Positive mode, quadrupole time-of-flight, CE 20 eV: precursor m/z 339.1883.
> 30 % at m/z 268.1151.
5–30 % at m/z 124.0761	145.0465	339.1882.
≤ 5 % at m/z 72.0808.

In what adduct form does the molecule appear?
[M+H]+
So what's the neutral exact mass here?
338.1806
Formula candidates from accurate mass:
C18H24F2N2O2 (+1.3 ppm), C14H31N2O3PS (+5.1 ppm), C15H28F2N2O2S (-8.7 ppm); 35 CHNOPSFCl formulas within 10 ppm
Molecular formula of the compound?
C18H24F2N2O2
Identify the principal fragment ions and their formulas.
268.1151 C14H16F2NO2+; 145.0465 C7H7F2O+; 124.0761 C7H10NO+
What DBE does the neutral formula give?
7
Identify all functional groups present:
amide; tertiary amine; pyrrolidine; furan
Connectivity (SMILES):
Cc1ccc(C(CNC(=O)C2C3CC(F)(F)CC32)N2CCCC2)o1
